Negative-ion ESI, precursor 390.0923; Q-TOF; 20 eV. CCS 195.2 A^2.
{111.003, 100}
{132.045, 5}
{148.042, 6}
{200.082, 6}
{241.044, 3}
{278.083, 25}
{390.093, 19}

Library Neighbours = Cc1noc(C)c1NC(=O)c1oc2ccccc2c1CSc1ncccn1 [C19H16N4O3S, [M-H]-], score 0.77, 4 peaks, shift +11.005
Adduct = [M-H]-
Candidate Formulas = C21H17N3O3S (+1.3 ppm), C15H28Cl2FNOS2 (+5.7 ppm), C15H17ClF3N5O2 (-6.9 ppm); 156 CHNOPSFCl formulas within 10 ppm
Formula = C21H17N3O3S
Precursor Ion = C21H16N3O3S-
Fragments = 278.083 C17H12NO3-; 148.042 C8H6NO2-; 111.003 C4H3N2S-
Smiles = Cc1ccc(NC(=O)c2oc3ccccc3c2CSc2ncccn2)c(O)c1
Name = N-(2-hydroxy-4-methylphenyl)-3-[(pyrimidin-2-ylsulfanyl)methyl]-1-benzofuran-2-carboxamide
